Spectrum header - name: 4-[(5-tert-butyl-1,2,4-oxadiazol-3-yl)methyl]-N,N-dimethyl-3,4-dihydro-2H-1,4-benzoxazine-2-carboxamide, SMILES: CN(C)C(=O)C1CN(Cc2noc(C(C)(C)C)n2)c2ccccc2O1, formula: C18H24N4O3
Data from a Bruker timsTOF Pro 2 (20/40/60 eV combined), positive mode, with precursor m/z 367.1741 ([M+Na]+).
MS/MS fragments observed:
91.0557 3 = C7H7+, 100.0761 9 = C5H10NO+, 118.0668 3 = C8H8N+, 120.0441 21 = C7H6NO+, 146.0607 7 = C9H8NO+, 148.0764 37 = C9H10NO+, 174.0555 40 = C10H8NO2+, 219.1135 92 = C12H15N2O2+, 268.1029 3, 367.1735 100 = C18H24N4NaO3+
Ion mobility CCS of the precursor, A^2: 258.6
